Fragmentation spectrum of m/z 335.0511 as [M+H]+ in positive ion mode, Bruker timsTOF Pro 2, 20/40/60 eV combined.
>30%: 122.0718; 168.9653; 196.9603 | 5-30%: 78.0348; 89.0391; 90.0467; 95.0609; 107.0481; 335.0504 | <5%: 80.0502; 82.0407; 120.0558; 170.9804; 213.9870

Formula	C14H15BrN4O
Smiles	Cc1ccc(C(=O)NC2(c3nnc[nH]3)CCC2)cc1Br
